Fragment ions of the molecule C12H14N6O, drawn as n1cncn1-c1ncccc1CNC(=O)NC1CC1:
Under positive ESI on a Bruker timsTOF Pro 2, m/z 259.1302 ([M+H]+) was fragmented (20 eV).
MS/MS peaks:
# MAJOR, above 30% of base peak
202.073 [C9H8N5O+]; 159.067 [C8H7N4+]
# MODERATE, 5-30%
176.094 [C8H10N5+]
# MINOR, below 5%
132.057 [C7H6N3+]
